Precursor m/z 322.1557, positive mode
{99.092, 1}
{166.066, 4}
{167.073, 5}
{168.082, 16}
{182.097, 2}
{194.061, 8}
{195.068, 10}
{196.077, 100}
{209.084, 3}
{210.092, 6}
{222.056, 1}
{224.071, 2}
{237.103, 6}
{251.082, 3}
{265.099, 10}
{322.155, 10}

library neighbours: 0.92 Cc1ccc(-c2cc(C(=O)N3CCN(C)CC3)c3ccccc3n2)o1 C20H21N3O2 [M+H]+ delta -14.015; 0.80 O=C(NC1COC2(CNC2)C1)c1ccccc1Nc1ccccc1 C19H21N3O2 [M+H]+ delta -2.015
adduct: [M+H]+
formula: C19H19N3O2
fragments: 265.099 C16H13N2O2+; 196.077 C13H10NO+; 195.068 C13H9NO+; 194.061 C13H8NO+; 168.082 C12H10N+
groups: amide; tertiary amine; benzene ring; pyridine; piperazine; furan
smiles: CN1CCN(C(=O)c2cc(-c3ccco3)nc3ccccc23)CC1
instrument: Bruker timsTOF Pro 2
collision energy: 40 eV
ccs: 178.2
